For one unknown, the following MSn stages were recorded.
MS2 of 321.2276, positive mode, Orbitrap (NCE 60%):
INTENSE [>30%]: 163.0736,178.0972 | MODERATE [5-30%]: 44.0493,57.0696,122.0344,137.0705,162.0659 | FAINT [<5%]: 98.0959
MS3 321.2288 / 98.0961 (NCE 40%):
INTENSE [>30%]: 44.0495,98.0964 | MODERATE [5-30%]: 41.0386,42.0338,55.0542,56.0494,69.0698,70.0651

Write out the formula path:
C17H29N4O2+, minus C11H17N3O2 gives C6H12N+
What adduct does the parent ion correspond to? [M+H]+
Elemental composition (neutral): C17H28N4O2
Putative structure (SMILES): CCOCC1CCCN(C(=O)Nc2cnc(C(C)(C)C)nc2)C1
